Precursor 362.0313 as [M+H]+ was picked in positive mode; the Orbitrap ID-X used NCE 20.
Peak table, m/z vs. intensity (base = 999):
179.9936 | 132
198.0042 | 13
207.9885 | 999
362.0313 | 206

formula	C17H12FNO3S2
smiles	O=C(CSc1nc2ccccc2s1)OCC(=O)c1ccc(F)cc1
